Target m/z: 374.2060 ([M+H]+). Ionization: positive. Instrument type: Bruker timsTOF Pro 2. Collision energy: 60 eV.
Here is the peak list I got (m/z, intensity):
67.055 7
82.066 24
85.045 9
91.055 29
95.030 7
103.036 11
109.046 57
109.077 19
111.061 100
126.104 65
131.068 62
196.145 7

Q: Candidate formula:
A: C18H26F3N3O2
Q: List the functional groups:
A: amide, piperidine, trifluoromethyl
Q: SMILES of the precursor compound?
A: CC(C)c1nc(C2CCN(C(=O)C3CCCCC3C(F)(F)F)CC2)no1
